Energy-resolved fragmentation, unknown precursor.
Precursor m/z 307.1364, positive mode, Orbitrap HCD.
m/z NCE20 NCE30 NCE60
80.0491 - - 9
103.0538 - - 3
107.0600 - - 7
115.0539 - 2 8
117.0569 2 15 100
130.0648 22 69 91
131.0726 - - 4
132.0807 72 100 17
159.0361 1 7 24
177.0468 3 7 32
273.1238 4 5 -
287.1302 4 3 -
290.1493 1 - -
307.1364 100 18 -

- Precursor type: [M+H]+
- Fragment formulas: 159.0361 C6H5F2N2O+; 132.0807 C9H10N+; 130.0648 C9H8N+
- Formula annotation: C15H16F2N4O
- Give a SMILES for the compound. Cn1nc(C(=O)NC(c2cccnc2)C2CC2)cc1C(F)F
